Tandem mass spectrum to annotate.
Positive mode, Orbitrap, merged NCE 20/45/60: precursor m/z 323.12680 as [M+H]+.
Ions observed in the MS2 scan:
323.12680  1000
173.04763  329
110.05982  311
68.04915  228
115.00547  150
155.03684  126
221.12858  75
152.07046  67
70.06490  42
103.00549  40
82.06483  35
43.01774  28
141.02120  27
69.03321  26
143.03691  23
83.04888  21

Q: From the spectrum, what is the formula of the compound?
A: C15H19ClN4O2
Q: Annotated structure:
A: Cc1noc(C)c1CCC(=O)N1CC(Cn2cc(Cl)cn2)C1
